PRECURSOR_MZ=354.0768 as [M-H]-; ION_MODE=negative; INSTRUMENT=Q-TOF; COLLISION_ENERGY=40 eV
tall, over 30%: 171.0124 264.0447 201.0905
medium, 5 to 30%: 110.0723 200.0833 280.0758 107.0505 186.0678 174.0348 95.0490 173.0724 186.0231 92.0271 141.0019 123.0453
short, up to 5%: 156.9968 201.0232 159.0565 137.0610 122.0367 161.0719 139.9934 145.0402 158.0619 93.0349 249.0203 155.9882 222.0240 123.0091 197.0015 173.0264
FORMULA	C14H17N3O6S
FRAGMENTS	280.0758 C12H14N3O3S-; 264.0447 C11H10N3O3S-; 171.0124 C7H7O3S-; 110.0723 C5H8N3-; 107.0505 C7H7O-
SMILES	COc1cc(S(=O)(=O)Nc2cc(C)n(C)n2)cc(C(=O)O)c1OC
